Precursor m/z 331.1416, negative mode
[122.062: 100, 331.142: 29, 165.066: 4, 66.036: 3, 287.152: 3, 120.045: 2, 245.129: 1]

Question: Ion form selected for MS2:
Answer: [M-H]-
Question: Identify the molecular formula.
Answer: C16H20N4O4
Question: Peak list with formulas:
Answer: 287.152 C15H19N4O2-; 165.066 C8H9N2O2-; 122.062 C7H8NO-; 66.036 C4H4N-
Question: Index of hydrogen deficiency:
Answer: 9
Question: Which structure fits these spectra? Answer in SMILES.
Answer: CCCC(C(=O)O)n1ccc(NC(=O)c2noc3c2CCCC3)n1
Question: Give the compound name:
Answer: 2-[3-(4,5,6,7-tetrahydro-1,2-benzoxazole-3-amido)-1H-pyrazol-1-yl]pentanoic acid
Question: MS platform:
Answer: Bruker timsTOF Pro 2
Question: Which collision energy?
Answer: 20/40/60 eV combined
Question: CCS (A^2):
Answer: 190.9
